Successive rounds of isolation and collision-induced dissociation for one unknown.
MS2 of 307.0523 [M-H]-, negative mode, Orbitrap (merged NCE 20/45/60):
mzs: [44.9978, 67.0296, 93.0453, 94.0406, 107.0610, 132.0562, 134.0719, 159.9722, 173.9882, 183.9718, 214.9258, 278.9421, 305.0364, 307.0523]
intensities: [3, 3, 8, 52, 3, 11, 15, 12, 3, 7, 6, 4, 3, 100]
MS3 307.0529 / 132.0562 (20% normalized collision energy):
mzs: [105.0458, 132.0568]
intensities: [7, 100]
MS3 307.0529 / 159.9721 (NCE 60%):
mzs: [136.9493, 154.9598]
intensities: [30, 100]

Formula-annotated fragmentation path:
C14H13Cl2N4-, minus C7H7Cl2N gives C7H6N3-
C14H13Cl2N4-, minus C8H9N3 gives C6H4Cl2N-
Question: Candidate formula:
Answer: C14H14Cl2N4
Question: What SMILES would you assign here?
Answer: Clc1ccc(N2CCC(Nc3cnccn3)C2)cc1Cl
